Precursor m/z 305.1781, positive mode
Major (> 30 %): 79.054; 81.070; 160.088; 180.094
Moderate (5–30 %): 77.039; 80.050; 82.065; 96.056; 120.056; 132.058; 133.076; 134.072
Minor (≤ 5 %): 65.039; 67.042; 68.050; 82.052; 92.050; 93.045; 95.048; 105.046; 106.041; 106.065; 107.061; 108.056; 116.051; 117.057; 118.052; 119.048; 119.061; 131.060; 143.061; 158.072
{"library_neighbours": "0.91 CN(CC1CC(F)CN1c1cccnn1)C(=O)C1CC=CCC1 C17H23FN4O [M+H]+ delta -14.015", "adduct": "[M+H]+", "neutral_mass": "304.1699", "formula": "C16H21FN4O", "smiles": "O=C(NCC1CC(F)CN1c1cccnn1)C1CC=CCC1", "instrument": "Bruker timsTOF Pro 2", "collision_energy": "60 eV", "ccs": "171.8"}
